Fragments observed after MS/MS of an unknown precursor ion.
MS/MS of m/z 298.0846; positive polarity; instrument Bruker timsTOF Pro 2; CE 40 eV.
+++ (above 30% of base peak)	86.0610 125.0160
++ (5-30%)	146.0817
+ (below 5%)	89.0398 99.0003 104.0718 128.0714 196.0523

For [M+H]+ the neutral molecule weighs 298.0846 - 1.0073 = 297.0773.
Elemental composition C14H16ClNO4 (+1.8 ppm, RDBE 7), picked from 46 formulas within 10 ppm.
Main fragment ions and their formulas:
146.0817 C6H12NO3+, loss of C8H5ClO
125.0160 C7H6Cl+, loss of C7H11NO4; chlorobenzyl
86.0610 C4H8NO+, loss of C10H9ClO3
Fragmentation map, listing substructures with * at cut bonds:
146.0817 *N1CCOCC1CC(=O)O
125.0160 *Cc1ccc(Cl)cc1
86.0610 *C1COCCN1*
The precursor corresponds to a C14H16ClNO4 species with structure O=C(O)CC1COCCN1C(=O)Cc1ccc(Cl)cc1.
